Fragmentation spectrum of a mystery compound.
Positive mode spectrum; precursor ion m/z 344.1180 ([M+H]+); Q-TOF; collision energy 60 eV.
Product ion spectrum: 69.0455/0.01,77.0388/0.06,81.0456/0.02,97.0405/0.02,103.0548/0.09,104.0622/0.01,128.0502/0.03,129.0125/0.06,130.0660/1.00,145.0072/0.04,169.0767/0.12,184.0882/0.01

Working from [M+H]+: M = 344.1180 - 1.0073 = 343.1107 Da.
Tolerance 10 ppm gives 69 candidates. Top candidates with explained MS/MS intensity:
C16H17N5O2S +1.2 ppm, 100%
C13H18FN5O3S -2.1 ppm, 100%
C11H12F3N9O -2.8 ppm, 100%
C21H14FN3O -4.0 ppm, 100%
C13H15F2N5O4 +4.4 ppm, 100%
C16H17N5O2S and C11H12F3N9O explain the fragments about equally well. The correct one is C16H17N5O2S (+1.2 ppm, RDBE 11).
Sub-formulas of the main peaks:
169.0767 C11H9N2+, loss of C5H9N3O2S
145.0072 C4H5N2O2S+, loss of C12H13N3
130.0660 C9H8N+, loss of C7H10N4O2S
129.0125 C4H5N2OS+, loss of C12H13N3O
128.0502 C9H6N+, loss of C7H12N4O2S
103.0548 C8H7+, loss of C8H11N5O2S
77.0388 C6H5+, loss of C10H13N5O2S; phenyl
Proposed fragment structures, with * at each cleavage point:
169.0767 *c1ccccc1CC(*)n1ccnc1
145.0072 *S(=O)(=O)c1cnn(C)c1
130.0660 *C1Cc2ccccc2N(*)C1
128.0502 *C1Cc2ccccc2N(*)C1
Taken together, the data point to c12ccccc1CC(n1ccnc1)CN2S(=O)(=O)c1cnn(C)c1 (C16H17N5O2S).
